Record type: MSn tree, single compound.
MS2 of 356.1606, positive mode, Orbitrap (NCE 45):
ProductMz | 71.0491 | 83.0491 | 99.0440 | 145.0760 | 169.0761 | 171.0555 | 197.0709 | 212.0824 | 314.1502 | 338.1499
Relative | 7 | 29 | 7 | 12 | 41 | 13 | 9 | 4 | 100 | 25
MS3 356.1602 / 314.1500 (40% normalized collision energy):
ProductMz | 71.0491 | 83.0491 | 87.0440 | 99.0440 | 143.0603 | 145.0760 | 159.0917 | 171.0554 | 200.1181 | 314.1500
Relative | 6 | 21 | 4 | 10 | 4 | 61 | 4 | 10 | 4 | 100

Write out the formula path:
C19H22N3O4+, minus C2H2O gives C17H20N3O3+
Adduct	[M+H]+
Formula	C19H21N3O4
Name	N-(4-{1,4-DIOXA-8-AZASPIRO[4.5]DECANE-8-CARBONYL}QUINOLIN-8-YL)ACETAMIDE
Smiles	CC(=O)Nc1cccc2c(C(=O)N3CCC4(CC3)OCCO4)ccnc12
